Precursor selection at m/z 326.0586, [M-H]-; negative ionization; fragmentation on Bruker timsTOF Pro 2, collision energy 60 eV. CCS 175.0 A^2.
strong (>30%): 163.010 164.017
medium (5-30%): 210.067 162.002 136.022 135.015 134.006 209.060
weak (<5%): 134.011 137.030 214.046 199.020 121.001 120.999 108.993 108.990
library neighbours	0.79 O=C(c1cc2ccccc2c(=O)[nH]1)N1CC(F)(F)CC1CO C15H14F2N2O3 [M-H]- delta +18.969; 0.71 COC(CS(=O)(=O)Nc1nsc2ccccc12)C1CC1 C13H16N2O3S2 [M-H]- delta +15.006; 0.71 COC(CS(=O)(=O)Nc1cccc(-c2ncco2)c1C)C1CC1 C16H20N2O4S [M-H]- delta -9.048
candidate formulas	C10H15ClF5NO3 (-0.6 ppm), C14H12F3N3OS (+1.7 ppm), C14H15F2N3S2 (-5.1 ppm), C17H11F2N3S (+5.2 ppm); 78 CHNOPSFCl formulas within 10 ppm
formula	C14H12F3N3OS
smiles	Cc1cc(Sc2ncccn2)ccc1NC(=O)CC(F)(F)F
